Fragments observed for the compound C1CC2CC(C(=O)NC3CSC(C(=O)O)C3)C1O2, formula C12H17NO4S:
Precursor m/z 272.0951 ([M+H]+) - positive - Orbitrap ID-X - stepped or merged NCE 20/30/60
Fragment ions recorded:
79.0539 100 C6H7+
81.0331 45 C5H5O+
85.0103 69 C4H5S+
97.0645 53 C6H9O+
125.0594 47 C7H9O2+
142.0860 14 C7H12NO2+
148.0424 34 C5H10NO2S+
272.0953 96 C12H18NO4S+
